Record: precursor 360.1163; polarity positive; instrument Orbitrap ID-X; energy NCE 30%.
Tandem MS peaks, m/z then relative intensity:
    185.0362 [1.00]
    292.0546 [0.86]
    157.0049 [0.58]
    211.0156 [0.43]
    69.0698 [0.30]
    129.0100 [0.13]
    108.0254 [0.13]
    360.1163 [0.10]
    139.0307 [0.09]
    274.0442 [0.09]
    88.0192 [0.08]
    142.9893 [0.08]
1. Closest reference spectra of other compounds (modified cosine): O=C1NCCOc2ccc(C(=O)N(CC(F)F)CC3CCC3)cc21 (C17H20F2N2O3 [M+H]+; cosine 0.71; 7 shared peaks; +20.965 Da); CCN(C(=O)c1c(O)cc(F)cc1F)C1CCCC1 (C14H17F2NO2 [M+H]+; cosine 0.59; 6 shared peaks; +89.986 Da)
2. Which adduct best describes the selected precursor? [M+H]+
3. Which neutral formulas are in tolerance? C10H17ClF3N7O2 (+1.6 ppm), C12H23ClFN3O4S (+2.3 ppm), C17H20ClF2NO3 (-2.7 ppm); 48 CHNOPSFCl formulas within 5 ppm
4. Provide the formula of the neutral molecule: C17H20ClF2NO3
5. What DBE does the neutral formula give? 7
6. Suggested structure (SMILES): FC(F)CN(CC1CCC1)C(=O)c1cc(Cl)c2c(c1)OCCCO2
